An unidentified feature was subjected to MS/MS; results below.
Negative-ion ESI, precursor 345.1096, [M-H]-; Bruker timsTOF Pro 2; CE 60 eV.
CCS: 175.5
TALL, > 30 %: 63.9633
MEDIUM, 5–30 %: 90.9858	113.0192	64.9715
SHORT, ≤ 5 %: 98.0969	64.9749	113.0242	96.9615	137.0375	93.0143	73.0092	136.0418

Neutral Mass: 346.1163
Precursor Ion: C15H19F2N2O3S-
Fragments: 90.9858 C2H3O2S-, 64.9715 HO2S-, 63.9633 O2S-
Formula: C15H20F2N2O3S
Rdbe: 6
Groups: sulfone; urea; benzene ring; aryl fluoride
Smiles: O=C(NC(C)c1cccc(F)c1F)N1CCS(=O)(=O)CC(C)C1
